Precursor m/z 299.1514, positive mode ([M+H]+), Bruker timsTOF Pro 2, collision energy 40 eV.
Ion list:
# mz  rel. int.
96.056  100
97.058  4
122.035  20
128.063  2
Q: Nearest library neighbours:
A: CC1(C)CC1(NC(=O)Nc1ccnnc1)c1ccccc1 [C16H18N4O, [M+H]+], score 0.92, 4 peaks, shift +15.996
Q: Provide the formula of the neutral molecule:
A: C16H18N4O2
Q: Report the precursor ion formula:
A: C16H19N4O2+
Q: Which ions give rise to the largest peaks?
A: 122.035 C5H4N3O+, 96.056 C4H6N3+
Q: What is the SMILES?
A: O=C(NCC1CCOC1c1ccccc1)Nc1ccnnc1
